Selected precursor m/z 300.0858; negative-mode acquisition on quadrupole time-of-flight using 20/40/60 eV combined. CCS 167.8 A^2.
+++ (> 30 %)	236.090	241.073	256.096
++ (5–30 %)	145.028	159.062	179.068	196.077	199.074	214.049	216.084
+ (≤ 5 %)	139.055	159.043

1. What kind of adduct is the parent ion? [M-H]-
2. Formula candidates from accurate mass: C14H14F3NO3 (+1.7 ppm), C11H15N3O7 (+6.9 ppm), C9H17F2N3O4S (+7.6 ppm); 45 CHNOPSFCl formulas within 10 ppm
3. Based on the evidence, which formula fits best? C14H14F3NO3
4. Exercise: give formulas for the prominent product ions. 256.096 C13H13F3NO-, 241.073 C12H10F3NO-, 145.028 C7H4F3-
5. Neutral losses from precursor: CO2 (carbon dioxide) to 256.096
6. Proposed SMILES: CN(Cc1cccc(C(F)(F)F)c1)C(=O)C1(C(=O)O)CC1
